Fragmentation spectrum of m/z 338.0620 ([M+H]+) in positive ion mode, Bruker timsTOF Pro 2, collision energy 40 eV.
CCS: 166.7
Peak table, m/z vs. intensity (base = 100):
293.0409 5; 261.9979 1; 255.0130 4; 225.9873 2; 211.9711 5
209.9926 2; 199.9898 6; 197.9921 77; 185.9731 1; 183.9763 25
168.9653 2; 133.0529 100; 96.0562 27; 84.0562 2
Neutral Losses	CH3NO (formamide (or NH3 + CO)) to 293.0409
Formula	C13H16BrN5O
Name	2-(3-bromophenyl)-2-{methyl[(1-methyl-1H-1,2,4-triazol-5-yl)methyl]amino}acetamide
Smiles	CN(Cc1ncnn1C)C(C(N)=O)c1cccc(Br)c1
